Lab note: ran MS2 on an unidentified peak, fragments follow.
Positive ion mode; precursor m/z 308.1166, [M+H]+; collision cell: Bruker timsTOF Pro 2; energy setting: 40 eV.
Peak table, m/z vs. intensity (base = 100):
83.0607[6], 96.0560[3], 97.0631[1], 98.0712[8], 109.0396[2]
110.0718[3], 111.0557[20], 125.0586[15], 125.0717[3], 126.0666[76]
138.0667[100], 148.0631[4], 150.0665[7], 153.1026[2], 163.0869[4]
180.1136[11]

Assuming [M+H]+, subtracting the adduct gives 308.1166 - 1.0073 = 307.1093 Da for the neutral.
Considering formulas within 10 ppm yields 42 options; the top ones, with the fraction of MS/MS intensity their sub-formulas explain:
C10H15F2N5O4 +0.4 ppm, 100%
C8H18ClN9S -0.4 ppm, 100%
C15H18ClN3O2 +1.9 ppm, 100%
C16H13N5O2 +7.8 ppm, 100%
Spectrum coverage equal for C15H18ClN3O2 and C16H13N5O2. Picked C15H18ClN3O2, +1.9 ppm, RDBE 8.
Consistent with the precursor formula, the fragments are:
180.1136 C9H14N3O+, loss of C6H5ClO
163.0869 C9H11N2O+, loss of C6H8ClNO
150.0665 C7H8N3O+, loss of C8H11ClO
138.0667 C6H8N3O+, loss of C9H11ClO
126.0666 C5H8N3O+, loss of C10H11ClO
111.0557 C5H7N2O+, loss of C10H12ClNO
110.0718 C5H8N3+, loss of C10H11ClO2
98.0712 C4H8N3+, loss of C11H11ClO2
83.0607 C4H7N2+, loss of C11H12ClNO2
Possible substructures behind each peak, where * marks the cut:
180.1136 *C(CC)CNc1nccn(C)c1=O
150.0665 *C(*)CNc1nccn(C)c1=O
138.0667 *CNc1nccn(C)c1=O
126.0666 *Nc1nccn(C)c1=O
Compound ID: 3-{[2-(2-chlorophenoxy)butyl]amino}-1-methyl-1,2-dihydropyrazin-2-one; molecular formula C15H18ClN3O2; SMILES O=c1c(NCC(CC)Oc2ccccc2Cl)nccn1C
Similar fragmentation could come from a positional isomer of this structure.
